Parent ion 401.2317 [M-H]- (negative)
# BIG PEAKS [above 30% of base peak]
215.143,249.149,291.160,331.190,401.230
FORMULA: C24H34O5
FRAGMENTS: 331.190 C20H27O4-, 249.149 C15H21O3-, 215.143 C15H19O-
RDBE: 8
CLASS: Lipids and lipid-like molecules > Steroids and steroid derivatives > Bile acids, alcohols and derivatives
SMILES: C12CCC(C(C)CCC(=O)O)C1(C)C(=O)CC1C2C(=O)CC2CC(=O)CCC21C
NAME: dehydrocholic acid
INSTRUMENT: Orbitrap ID-X
COLLISION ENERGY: NCE 45%
